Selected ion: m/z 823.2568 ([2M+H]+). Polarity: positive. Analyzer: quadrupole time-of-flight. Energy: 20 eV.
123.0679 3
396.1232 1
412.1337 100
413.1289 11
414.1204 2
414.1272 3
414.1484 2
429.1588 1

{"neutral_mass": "411.1253", "formula": "C21H21N3O4S"}
